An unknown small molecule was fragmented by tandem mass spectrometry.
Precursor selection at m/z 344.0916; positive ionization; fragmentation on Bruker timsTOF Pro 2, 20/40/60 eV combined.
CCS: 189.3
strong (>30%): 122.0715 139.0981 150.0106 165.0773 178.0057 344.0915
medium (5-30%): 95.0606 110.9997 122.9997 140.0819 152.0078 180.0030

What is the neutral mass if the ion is [M+H]+? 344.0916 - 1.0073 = 343.0843 Da.
Exam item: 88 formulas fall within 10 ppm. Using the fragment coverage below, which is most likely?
C12H15FN5O4P -0.7 ppm, 94%
C13H15ClFN5O3 -1.2 ppm, 94%
C16H14ClN5O2 +2.1 ppm, 94%
C15H14N5O3P +2.6 ppm, 94%
C9H16F2N5O5P -4.0 ppm, 85%
Tie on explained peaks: C16H14ClN5O2 vs C15H14N5O3P. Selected C16H14ClN5O2 at +2.1 ppm, RDBE 12.
How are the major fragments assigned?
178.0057 C9H5ClNO+, loss of C7H10N4O
165.0773 C7H9N4O+, loss of C9H6ClNO
150.0106 C8H5ClN+, loss of C8H10N4O2
139.0981 C6H11N4+, loss of C10H4ClNO2
122.0715 C6H8N3+, loss of C10H7ClN2O2
Likely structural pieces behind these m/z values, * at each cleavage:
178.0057 *c1cc(-c2cccc(Cl)c2)no1
165.0773 *C(=O)Nc1ccnc(N(C)C)n1
139.0981 *Nc1ccnc(N(C)C)n1
122.0715 *c1ccnc(N(C)C)n1
It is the C16H14ClN5O2 compound drawn as CN(C)c1nccc(NC(=O)c2cc(-c3cccc(Cl)c3)no2)n1.
